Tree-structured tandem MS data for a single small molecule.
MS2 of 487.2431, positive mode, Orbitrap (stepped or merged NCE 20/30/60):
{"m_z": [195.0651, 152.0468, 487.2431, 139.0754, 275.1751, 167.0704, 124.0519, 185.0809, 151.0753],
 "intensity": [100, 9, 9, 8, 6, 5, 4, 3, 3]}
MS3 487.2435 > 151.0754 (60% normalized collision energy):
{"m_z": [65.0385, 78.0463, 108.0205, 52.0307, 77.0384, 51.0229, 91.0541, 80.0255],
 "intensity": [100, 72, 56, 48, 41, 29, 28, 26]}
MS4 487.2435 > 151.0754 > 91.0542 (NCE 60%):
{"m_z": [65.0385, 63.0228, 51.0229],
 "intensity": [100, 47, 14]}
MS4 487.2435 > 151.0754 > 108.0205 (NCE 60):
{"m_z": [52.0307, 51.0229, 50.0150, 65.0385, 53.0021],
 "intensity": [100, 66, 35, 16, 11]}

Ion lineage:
C26H35N2O7+ -(C17H24N2O5)-> C9H11O2+ -(C2H4O2)-> C7H7+
C26H35N2O7+ -(C17H24N2O5)-> C9H11O2+ -(C3H7)-> C6H4O2+
{"adduct": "[M+H]+", "formula": "C26H34N2O7", "smiles": "COc1cc(CNC(=O)C2(C)CCN(C(=O)c3cc(OC)c(OC)c(OC)c3)CC2)cc(OC)c1", "name": "N-[(3,5-DIMETHOXYPHENYL)METHYL]-4-METHYL-1-(3,4,5-TRIMETHOXYBENZOYL)PIPERIDINE-4-CARBOXAMIDE"}
